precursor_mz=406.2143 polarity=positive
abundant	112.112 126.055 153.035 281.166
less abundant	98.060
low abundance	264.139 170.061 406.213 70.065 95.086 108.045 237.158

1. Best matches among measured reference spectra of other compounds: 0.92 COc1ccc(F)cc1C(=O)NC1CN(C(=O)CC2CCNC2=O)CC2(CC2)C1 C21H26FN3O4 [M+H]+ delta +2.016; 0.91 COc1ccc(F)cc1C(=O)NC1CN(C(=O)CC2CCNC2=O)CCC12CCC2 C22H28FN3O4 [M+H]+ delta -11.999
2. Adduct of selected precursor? [M+H]+
3. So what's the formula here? C21H28FN3O4
4. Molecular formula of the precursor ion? C21H29FN3O4+
5. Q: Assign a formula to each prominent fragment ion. 281.166 C15H22FN2O2+, 153.035 C8H6FO2+, 126.055 C6H8NO2+, 112.112 C7H14N+, 98.060 C5H8NO+
6. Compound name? N-{5,5-dimethyl-1-[2-(2-oxopyrrolidin-3-yl)acetyl]piperidin-3-yl}-5-fluoro-2-methoxybenzamide
7. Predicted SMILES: COc1ccc(F)cc1C(=O)NC1CN(C(=O)CC2CCNC2=O)CC(C)(C)C1
8. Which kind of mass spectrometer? Bruker timsTOF Pro 2
9. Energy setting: 40 eV
10. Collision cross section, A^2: 200.2
